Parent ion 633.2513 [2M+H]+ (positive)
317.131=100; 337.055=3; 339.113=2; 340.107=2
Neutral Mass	316.1223
Formula	C17H17FN2O3
Instrument	Bruker timsTOF Pro 2
Collision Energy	20 eV
Ccs	244.9
